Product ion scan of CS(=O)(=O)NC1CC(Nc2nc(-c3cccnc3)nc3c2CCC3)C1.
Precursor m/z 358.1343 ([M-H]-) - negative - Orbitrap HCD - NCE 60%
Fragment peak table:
211.099 ; intensité 100 = C12H11N4- | 93.996 ; intensité 45 = CH4NO2S- | 209.083 ; intensité 31 = C12H9N4- | 66.034 ; intensité 13 = C4H4N- | 107.061 ; intensité 12 | 78.973 ; intensité 9 = HNO2S- | 52.019 ; intensité 4
